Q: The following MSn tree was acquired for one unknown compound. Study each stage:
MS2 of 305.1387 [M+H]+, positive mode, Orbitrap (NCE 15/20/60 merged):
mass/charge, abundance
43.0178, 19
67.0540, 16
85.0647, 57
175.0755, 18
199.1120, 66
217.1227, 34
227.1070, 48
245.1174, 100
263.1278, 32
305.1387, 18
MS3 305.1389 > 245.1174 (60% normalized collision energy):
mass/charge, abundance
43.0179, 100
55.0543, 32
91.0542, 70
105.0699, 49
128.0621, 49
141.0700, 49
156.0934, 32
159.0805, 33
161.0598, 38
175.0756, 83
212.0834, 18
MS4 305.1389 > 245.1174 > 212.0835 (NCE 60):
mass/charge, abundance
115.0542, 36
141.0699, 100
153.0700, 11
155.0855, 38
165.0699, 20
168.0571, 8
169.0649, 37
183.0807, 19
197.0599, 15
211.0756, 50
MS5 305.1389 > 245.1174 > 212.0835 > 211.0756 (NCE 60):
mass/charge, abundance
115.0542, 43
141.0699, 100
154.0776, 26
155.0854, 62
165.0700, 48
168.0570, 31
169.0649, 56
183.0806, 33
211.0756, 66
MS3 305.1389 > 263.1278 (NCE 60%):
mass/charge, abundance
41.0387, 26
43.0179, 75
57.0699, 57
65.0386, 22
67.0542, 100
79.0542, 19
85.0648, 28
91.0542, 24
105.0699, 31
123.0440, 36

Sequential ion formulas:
C17H21O5+ -(C2H4O2)-> C15H17O3+ -(CH5O)-> C14H12O2+ -(H)-> C14H11O2+
C17H21O5+ -(C2H2O)-> C15H19O4+
FORMULA: C17H20O5
SMILES: CC(=O)OC1c2c(C)coc2C(=O)C23OC2CCC(C)C13C
NAME: 1,10-Epoxydecompositin
REPORTED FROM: Senecio lopezii, Kleinia grandiflora, Euryops linifolius
